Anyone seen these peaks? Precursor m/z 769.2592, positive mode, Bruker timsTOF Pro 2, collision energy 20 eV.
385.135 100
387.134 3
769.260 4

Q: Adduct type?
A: [2M+H]+
Q: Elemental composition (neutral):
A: C19H20N4O3S
